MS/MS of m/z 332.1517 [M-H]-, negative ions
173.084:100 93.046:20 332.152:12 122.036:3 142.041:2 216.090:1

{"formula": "C19H19N5O", "fragments": "173.084 C9H9N4-; 122.036 C5H4N3O-", "smiles": "Cc1cc(NC(=O)NC2Cc3ccccc3C2)n(-c2ccccn2)n1", "instrument": "Bruker timsTOF Pro 2", "collision_energy": "stepped 20/40/60 eV", "ccs": "189.3"}
